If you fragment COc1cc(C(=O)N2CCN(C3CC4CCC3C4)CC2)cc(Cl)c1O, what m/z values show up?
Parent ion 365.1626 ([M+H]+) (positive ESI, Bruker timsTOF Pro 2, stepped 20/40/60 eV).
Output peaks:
BEGIN PEAKS
(365.1647, 100.0)
(271.0853, 3.3)
(228.0430, 2.7)
(185.0008, 85.2)
(181.1708, 6.1)
(157.0059, 10.9)
(141.9821, 2.9)
(129.0109, 5.2)
(95.0862, 7.0)
END PEAKS
